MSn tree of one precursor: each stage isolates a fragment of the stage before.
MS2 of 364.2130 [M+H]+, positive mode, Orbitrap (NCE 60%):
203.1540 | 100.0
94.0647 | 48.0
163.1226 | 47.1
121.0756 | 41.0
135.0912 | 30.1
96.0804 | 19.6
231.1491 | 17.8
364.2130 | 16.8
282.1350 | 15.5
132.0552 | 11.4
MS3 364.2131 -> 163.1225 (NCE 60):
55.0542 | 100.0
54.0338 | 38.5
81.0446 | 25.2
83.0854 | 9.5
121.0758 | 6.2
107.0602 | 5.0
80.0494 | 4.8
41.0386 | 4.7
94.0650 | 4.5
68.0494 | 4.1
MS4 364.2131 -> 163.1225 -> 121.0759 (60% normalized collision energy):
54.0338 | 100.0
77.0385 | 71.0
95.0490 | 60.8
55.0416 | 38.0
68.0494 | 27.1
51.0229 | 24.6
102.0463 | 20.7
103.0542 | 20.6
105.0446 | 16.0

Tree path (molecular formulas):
C21H26N5O+ -(C11H11N3O)-> C10H15N2+ -(C3H6)-> C7H9N2+
{"formula": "C21H25N5O", "smiles": "O=C(Nc1ccc2[nH]ncc2c1)C1CCn2c(cnc2C2CCCCC2)C1"}
